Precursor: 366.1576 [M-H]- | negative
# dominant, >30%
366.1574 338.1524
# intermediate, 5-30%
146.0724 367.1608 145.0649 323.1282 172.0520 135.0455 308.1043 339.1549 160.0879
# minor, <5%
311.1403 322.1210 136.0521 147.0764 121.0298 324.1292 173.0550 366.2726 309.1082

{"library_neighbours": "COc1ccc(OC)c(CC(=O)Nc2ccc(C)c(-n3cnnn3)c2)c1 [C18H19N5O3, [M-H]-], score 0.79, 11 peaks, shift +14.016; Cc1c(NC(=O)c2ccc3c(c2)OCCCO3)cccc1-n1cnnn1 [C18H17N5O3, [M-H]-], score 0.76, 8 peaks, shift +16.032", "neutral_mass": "367.1644", "formula": "C19H21N5O3", "fragments": "145.0649 C10H9O-; 135.0455 C8H7O2-", "smiles": "COc1ccc(CCC(=O)Nc2cc(-n3cnnn3)ccc2C)cc1OC", "instrument": "Bruker timsTOF Pro 2", "collision_energy": "20 eV", "ccs": "189.6"}
